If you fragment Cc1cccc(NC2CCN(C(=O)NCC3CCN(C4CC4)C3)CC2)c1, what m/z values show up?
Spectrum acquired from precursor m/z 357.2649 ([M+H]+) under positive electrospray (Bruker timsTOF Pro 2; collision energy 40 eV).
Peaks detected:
> 30 %: 167.119 [C9H15N2O+] | 5–30 %: 122.097 [C8H12N+],125.072 [C6H9N2O+] | ≤ 5 %: 84.081 [C5H10N+],124.113 [C8H14N+],189.103 [C11H13N2O+]
CCS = 198.0
